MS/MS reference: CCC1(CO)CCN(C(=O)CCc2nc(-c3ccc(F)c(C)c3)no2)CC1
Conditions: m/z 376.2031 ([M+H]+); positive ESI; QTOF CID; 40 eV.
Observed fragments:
[226.144,100]
[109.102,35] = C8H13+
[198.150,30] = C11H20NO2+
[100.040,27]
[126.128,22] = C8H16N+
[144.139,12] = C8H18NO+
[81.070,10] = C6H9+
[205.078,9] = C11H10FN2O+
[142.123,9] = C8H16NO+
[208.134,8]
[67.054,8] = C5H7+
[162.072,7]
[84.081,5] = C5H10N+
[112.040,5]
[101.024,4]
[151.067,4] = C8H8FN2+
Collision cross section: 197.2
